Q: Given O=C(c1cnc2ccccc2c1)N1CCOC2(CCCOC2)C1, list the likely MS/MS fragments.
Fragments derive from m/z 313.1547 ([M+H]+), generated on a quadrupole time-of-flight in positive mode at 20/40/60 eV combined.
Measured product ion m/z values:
+++ (>30%): m/z 128.0501 [C9H6N+] 156.0450 [C10H6NO+] 158.0606 [C10H8NO+] 313.1558 [C18H21N2O3+]
++ (5-30%): m/z 97.0655 [C6H9O+] 130.0657 [C9H8N+]
+ (<5%): m/z 77.0394 [C6H5+] 101.0392 103.0550 [C8H7+] 229.0978 [C13H13N2O2+]
Collision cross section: 172.9
